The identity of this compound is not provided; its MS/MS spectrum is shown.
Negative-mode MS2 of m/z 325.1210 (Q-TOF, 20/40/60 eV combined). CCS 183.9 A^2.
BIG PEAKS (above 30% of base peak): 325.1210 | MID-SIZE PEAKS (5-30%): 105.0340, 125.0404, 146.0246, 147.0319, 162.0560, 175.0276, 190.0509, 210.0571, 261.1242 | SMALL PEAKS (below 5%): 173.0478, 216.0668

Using [M-H]-, the arithmetic 325.1210 + 1.0073 gives 326.1283 Da for M.
Of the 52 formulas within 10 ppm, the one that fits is C15H19FN2O5 (+1.5 ppm, RDBE 7).
Subformula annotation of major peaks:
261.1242 C14H17N2O3-, loss of CHFO2
216.0668 C12H10NO3-, loss of C3H8FNO2
210.0571 C10H9FNO3-, loss of C5H9NO2
190.0509 C10H8NO3-, loss of C5H10FNO2
175.0276 C9H5NO3-, loss of C6H13FNO2
162.0560 C9H8NO2-, loss of C6H10FNO3
146.0246 C8H4NO2-, loss of C7H14FNO3
125.0404 C7H6FO-, loss of C8H12N2O4
105.0340 C7H5O-, loss of C8H13FN2O4
Each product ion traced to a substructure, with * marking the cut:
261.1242 *CN(C)C1CN(C(=O)c2ccc(OC)cc2*)CC1O
216.0668 *c1cc(OC)ccc1C(=O)N1CC(*)C(O)C1
210.0571 *C(O)CN(*)C(=O)c1ccc(OC)cc1F
125.0404 *c1ccc(OC)cc1F
This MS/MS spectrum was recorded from c1cc(OC)cc(F)c1C(=O)N1CC(O)C(N(C)CC(=O)O)C1, which has the formula C15H19FN2O5.
Similar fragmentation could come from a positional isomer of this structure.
